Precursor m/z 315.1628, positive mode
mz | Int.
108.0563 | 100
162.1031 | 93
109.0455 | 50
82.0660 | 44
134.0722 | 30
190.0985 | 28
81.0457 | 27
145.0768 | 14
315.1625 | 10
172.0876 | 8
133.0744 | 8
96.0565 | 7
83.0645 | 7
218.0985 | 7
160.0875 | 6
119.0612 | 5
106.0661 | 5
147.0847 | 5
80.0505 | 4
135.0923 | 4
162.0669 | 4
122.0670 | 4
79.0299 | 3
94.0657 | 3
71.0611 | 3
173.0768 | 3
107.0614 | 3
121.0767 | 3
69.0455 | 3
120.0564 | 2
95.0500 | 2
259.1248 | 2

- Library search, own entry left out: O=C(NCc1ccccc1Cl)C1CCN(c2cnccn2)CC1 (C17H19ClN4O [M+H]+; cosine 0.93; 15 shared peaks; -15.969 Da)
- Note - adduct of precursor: [M+H]+
- What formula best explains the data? C17H19FN4O
- Can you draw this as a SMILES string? C1CC(C(=O)NCc2cccc(F)c2)CCN1c1cnccn1
- Which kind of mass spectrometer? Bruker timsTOF Pro 2
- CE: 40 eV
